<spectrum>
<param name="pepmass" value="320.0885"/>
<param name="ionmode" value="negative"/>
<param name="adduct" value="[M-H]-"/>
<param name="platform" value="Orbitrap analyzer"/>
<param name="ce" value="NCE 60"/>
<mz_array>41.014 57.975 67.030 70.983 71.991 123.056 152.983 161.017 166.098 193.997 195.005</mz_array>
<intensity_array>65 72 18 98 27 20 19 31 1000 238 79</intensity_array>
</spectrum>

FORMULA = C15H19N3OS2
SMILES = N1CCC(CCC(=O)Nc2nc(-c3ccc(C)s3)cs2)C1
NAME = N-[4-(5-methylthiophen-2-yl)-1,3-thiazol-2-yl]-3-(pyrrolidin-3-yl)propanamide
